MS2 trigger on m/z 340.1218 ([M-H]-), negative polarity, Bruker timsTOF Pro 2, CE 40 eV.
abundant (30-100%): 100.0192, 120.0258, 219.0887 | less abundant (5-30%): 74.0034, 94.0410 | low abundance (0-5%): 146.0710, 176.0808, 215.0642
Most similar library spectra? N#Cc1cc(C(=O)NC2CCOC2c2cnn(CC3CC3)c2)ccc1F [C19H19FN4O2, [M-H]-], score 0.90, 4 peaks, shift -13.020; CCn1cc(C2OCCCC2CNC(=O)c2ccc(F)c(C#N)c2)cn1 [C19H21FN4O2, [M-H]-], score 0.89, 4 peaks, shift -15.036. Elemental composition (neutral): C17H16FN5O2. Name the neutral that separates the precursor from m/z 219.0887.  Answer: C7H4FN. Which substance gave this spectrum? 3-cyano-4-fluoro-N-[(3S,4S)-3-[(pyrimidin-4-yl)amino]oxan-4-yl]benzamide. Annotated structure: N#Cc1cc(C(=O)NC2CCOCC2Nc2ccncn2)ccc1F.
